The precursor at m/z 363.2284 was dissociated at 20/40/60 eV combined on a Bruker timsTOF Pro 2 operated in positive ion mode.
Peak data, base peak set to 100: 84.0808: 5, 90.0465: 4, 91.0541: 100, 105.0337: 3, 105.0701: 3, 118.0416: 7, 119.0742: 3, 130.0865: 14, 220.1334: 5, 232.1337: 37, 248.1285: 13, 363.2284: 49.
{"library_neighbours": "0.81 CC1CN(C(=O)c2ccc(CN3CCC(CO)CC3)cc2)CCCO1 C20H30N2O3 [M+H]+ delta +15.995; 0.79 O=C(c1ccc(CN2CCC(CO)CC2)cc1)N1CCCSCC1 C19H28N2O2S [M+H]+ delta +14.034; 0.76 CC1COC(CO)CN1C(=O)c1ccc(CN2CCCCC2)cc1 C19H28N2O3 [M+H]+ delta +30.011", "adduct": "[M+H]+", "candidate_formulas": "C20H30N2O4 (+1.6 ppm), C21H26N6 (-2.1 ppm), C21H31FN2S (+5.3 ppm), C20H33ClF2O (+6.4 ppm), C15H28F2N6O2 (-8.4 ppm); 32 CHNOPSFCl formulas within 10 ppm", "formula": "C20H30N2O4", "precursor_ion": "C20H31N2O4+", "groups": "carboxylic acid; amide; tertiary amine; benzene ring; morpholine", "smiles": "N1(Cc2ccc(C(=O)N(CC(=O)O)C(C)CC)cc2)CC(C)OC(C)C1"}
